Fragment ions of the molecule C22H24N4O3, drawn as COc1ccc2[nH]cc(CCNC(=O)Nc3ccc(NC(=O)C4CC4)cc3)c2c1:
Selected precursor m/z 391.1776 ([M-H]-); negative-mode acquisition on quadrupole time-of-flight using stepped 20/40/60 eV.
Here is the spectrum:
minor: 133.0418 | intermediate: 106.0544 215.0824 | dominant: 144.0456 174.0803 175.0877 189.1038 201.0675 391.1778
CCS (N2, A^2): 195.6
